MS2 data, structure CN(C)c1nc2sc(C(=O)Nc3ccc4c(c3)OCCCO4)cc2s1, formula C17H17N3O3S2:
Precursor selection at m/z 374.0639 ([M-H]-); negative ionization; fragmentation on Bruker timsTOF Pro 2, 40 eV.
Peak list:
m/z 183.0056: 100
m/z 167.9819: 9
m/z 112.9511: 3
m/z 94.9834: 42
Ion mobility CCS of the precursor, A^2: 198.3
